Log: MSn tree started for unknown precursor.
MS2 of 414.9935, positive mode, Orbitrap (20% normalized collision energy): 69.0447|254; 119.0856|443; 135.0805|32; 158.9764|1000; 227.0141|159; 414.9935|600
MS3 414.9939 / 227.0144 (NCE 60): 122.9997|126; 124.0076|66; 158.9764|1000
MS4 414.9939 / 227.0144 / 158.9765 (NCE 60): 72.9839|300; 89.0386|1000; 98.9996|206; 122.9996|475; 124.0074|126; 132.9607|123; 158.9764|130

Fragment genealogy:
C18H15Cl4N2O+, minus C8H6Cl2O gives C10H9Cl2N2+, minus C3H4N2 gives C7H5Cl2+
{"adduct": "[M+H]+", "formula": "C18H14Cl4N2O", "smiles": "c1(C(Cn2ccnc2)OCc2c(Cl)cccc2Cl)ccc(Cl)cc1Cl", "name": "Isoconazole"}
